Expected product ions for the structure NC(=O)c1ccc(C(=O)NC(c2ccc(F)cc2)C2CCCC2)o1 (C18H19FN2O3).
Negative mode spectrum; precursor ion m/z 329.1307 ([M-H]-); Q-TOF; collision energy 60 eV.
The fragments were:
peak;m/z (Th);rel_int (%)
1;66.0352;100
2;67.0191;24
3;68.0146;7
4;68.9987;8
5;82.0294;17
6;92.0131;11
7;95.0286;8
8;110.0244;41
9;110.0297;8
